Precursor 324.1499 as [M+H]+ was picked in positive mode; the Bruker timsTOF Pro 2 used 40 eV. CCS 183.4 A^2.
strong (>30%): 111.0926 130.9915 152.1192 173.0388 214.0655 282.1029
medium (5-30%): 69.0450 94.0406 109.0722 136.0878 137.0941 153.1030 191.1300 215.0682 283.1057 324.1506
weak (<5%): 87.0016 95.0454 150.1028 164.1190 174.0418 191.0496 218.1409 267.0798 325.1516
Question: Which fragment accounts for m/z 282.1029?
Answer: C11H16N5O2S+
Question: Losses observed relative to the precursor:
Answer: C3H6 (propene) to 282.1029
Question: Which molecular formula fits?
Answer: C14H21N5O2S
Question: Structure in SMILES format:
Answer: CC(C)n1cnc(S(=O)(=O)Nc2ccnc(C(C)(C)C)n2)c1
